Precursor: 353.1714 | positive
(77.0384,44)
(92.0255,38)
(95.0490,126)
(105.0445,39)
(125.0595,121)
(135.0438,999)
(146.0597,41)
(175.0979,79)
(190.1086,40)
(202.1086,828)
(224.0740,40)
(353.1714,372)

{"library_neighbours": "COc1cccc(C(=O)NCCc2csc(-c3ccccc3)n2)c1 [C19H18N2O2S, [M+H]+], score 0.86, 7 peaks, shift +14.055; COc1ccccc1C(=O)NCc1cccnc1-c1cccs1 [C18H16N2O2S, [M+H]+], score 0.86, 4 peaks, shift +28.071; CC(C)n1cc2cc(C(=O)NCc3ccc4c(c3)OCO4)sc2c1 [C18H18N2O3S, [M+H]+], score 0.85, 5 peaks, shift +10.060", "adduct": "[M+H]+", "neutral_mass": "352.1648", "formula": "C18H20N6O2", "smiles": "CCc1nc(C2CN(C(=O)c3ccc(OC)cc3)Cc3cn[nH]c32)n[nH]1", "instrument": "Orbitrap ID-X", "collision_energy": "stepped or merged NCE 20/30/60"}
